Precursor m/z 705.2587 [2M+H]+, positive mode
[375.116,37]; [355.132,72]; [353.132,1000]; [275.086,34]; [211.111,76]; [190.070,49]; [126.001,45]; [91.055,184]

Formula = C20H20N2O2S
Fragments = 126.001 C5H4NOS+; 91.055 C7H7+
Smiles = Cc1ncsc1C(=O)NCCc1ccc(OCc2ccccc2)cc1
Instrument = Bruker timsTOF Pro 2
Collision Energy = 40 eV
Ccs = 253.5
